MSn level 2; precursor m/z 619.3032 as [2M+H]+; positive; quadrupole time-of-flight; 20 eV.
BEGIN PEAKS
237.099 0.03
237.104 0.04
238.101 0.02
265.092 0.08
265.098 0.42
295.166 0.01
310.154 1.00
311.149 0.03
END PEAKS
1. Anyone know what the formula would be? C18H19N3O2
2. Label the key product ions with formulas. 310.154 C18H20N3O2+; 265.098 C16H13N2O2+; 237.104 C15H13N2O+
3. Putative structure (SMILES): CCNC(=O)C1Cc2ccccc2CN1C(=O)c1cccnc1
4. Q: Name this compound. (3R)-N-ethyl-2-(pyridine-3-carbonyl)-1,2,3,4-tetrahydroisoquinoline-3-carboxamide
